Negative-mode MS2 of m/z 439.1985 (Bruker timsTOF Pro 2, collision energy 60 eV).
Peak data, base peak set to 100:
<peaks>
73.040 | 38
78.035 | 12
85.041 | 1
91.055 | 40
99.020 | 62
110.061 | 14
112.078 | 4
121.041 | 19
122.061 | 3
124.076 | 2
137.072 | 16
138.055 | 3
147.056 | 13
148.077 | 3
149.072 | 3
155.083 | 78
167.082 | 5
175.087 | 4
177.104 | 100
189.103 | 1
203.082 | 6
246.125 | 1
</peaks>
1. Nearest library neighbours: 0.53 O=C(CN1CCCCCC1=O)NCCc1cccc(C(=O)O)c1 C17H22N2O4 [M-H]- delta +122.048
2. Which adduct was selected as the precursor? [M+HCOO]-
3. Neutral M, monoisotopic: 394.2005
4. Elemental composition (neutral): C22H26N4O3
5. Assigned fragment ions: 177.104 C10H13N2O-; 155.083 C7H11N2O2-; 99.020 C3H3N2O2-; 91.055 C7H7-; 73.040 C2H5N2O-
6. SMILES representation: O=C(CNC(=O)C1CCCN(C(=O)c2ccncc2)C1)NCCc1ccccc1
